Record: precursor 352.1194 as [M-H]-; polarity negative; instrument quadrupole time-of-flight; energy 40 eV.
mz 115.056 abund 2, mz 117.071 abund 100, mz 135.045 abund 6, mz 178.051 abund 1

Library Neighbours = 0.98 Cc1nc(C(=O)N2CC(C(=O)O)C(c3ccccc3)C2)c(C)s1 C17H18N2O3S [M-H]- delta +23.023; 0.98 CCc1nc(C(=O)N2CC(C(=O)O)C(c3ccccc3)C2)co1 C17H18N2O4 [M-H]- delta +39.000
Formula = C20H19NO5
Smiles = O=C(O)C1CN(C(=O)c2cccc3c2OCCO3)CC1c1ccccc1
Name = rac-(3R,4R)-1-(2,3-dihydro-1,4-benzodioxine-5-carbonyl)-4-phenylpyrrolidine-3-carboxylic acid
